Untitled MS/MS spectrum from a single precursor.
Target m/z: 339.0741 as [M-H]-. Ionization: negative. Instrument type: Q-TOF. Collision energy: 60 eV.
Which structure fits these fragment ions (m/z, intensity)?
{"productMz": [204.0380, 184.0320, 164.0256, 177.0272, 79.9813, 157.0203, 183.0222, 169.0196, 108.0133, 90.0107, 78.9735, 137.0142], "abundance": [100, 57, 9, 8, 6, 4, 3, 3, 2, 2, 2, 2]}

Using [M-H]-, the arithmetic 339.0741 + 1.0073 gives 340.0814 Da for M.
100 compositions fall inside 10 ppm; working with C14H14F2N4O2S (+2.4 ppm; RDBE 9).
Fragment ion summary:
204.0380 C10H4F2N3-, loss of C4H9NO2S
184.0320 C10H3FN3-, loss of C4H10FNO2S
177.0272 C9H3F2N2-, loss of C5H10N2O2S
164.0256 C10H2N3-, loss of C4H11F2NO2S
79.9813 H2NO2S-, loss of C14H11F2N3
Conclusion: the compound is CCS(=O)(=O)NCCNc1c(C#N)cnc2c(F)cc(F)cc12, formula C14H14F2N4O2S.
